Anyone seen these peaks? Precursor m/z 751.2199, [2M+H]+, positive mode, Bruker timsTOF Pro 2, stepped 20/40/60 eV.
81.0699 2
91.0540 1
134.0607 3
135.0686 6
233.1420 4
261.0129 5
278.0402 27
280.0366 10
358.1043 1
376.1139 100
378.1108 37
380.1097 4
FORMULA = C20H22ClNO2S
FRAGMENTS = 376.1139 C20H23ClNO2S+; 278.0402 C14H13ClNOS+; 134.0607 C8H8NO+
SMILES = O=C(NC1CCC(O)CC1)c1ccc(CSc2ccc(Cl)cc2)cc1
NAME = 4-{[(4-chlorophenyl)sulfanyl]methyl}-N-(4-hydroxycyclohexyl)benzamide
